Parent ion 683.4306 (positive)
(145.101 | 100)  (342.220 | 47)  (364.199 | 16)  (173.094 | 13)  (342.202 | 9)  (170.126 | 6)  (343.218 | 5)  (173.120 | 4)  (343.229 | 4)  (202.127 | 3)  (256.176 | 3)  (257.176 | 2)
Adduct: [2M+H]+
Neutral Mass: 341.2103
Formula: C20H27N3O2
Precursor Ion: C40H55N6O4+
Fragments: 173.120 C12H15N+; 173.094 C12H13O+; 145.101 C11H13+
Groups: amide; urea; benzene ring; piperidine
Smiles: N1(C2CCCN(C(=O)C3(c4cc(C)cc(C)c4)CC3)C2)CCNC1=O
Instrument: Bruker timsTOF Pro 2
Collision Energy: 60 eV
Ccs: 273.9
